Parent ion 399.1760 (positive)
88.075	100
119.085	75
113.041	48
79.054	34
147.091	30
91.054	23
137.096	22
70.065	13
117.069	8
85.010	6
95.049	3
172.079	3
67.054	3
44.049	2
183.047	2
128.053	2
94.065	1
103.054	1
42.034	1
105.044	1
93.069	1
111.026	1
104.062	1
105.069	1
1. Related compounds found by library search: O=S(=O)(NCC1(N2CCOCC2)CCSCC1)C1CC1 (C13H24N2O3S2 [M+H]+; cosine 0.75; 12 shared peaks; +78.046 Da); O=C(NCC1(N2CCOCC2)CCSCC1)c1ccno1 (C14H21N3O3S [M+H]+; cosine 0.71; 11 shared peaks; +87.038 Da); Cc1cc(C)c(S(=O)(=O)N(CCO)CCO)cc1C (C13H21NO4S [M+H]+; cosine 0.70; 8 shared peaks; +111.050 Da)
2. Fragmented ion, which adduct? [M+H]+
3. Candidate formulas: C12H24F6N6S (0.0 ppm), C11H26N8O6S (-2.2 ppm), C16H26ClF3N4O2 (-2.3 ppm), C19H30N2O3S2 (-2.7 ppm); 58 CHNOPSFCl formulas within 5 ppm
4. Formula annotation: C19H30N2O3S2
5. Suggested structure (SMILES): Cc1cc(C)c(S(=O)(=O)NCC2(N3CCOCC3)CCSCC2)cc1C
6. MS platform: Orbitrap ID-X
7. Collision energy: NCE 60
